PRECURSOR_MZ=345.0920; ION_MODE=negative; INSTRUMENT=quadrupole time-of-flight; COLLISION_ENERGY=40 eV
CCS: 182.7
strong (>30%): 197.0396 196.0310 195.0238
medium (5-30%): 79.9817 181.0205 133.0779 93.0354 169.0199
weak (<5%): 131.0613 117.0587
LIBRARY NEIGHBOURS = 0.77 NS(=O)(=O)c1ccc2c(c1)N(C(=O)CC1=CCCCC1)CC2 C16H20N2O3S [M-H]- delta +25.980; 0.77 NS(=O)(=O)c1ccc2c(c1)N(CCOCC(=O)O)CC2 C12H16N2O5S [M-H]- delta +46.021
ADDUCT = [M-H]-
CANDIDATE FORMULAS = C11H17F3N2O7 (+1.4 ppm), C17H18N2O4S (+1.6 ppm), C14H25ClF2OS2 (-3.1 ppm), C13H24ClFO5S (-7.0 ppm), C10H23N2O7PS (+8.4 ppm); 94 CHNOPSFCl formulas within 10 ppm
FORMULA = C17H18N2O4S
FRAGMENTS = 196.0310 C8H8N2O2S-; 181.0205 C8H7NO2S-; 79.9817 H2NO2S-
SMILES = CC(Oc1ccccc1)C(=O)N1CCc2ccc(S(N)(=O)=O)cc21
